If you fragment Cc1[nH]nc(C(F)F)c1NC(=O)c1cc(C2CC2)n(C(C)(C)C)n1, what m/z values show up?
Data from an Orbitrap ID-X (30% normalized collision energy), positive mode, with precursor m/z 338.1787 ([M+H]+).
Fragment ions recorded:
#Ion m/z	I(rel) %
242.104	100
262.110	31
153.065	14
57.070	7
149.106	2
